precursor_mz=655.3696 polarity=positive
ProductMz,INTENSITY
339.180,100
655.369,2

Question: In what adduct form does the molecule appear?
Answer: [2M+Na]+
Question: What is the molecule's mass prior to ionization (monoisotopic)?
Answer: 316.1899
Question: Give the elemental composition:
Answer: C17H24N4O2
Question: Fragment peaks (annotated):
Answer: 339.180 C17H24N4NaO2+
Question: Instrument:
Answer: Bruker timsTOF Pro 2
Question: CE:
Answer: stepped 20/40/60 eV
Question: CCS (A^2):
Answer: 260.9
